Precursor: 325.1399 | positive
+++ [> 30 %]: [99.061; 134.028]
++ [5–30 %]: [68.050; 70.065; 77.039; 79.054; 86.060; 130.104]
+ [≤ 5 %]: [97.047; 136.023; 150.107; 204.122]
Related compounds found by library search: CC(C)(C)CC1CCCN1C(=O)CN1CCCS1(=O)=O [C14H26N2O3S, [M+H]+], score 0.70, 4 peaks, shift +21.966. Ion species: [M+H]+. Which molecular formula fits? C13H22F2N2O3S. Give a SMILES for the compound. CN(C(=O)CCN1CCCS1(=O)=O)C1CCC(F)(F)CC1. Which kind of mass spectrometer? Bruker timsTOF Pro 2. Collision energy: 60 eV. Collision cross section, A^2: 172.6.
